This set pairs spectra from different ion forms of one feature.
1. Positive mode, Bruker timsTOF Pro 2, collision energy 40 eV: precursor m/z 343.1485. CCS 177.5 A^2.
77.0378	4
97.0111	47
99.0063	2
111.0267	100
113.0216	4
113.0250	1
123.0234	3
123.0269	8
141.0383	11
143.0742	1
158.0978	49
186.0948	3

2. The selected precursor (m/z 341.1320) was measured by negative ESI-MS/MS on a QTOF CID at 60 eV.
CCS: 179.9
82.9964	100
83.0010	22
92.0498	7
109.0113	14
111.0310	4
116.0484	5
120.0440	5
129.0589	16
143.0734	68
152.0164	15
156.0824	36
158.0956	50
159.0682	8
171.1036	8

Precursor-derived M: 342.1412 from 343.1485 as [M+H]+; 342.1393 from 341.1320 as [M-H]-.
Determine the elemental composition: C19H22N2O2S. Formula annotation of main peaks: from the [M+H]+ precursor, 158.0978 C11H12N+; 141.0383 C7H9OS+; 123.0269 C7H7S+; 111.0267 C6H7S+; 97.0111 C5H5S+. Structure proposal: CCc1cccc2c(CC(=O)NC(CCO)c3cccs3)c[nH]c12.
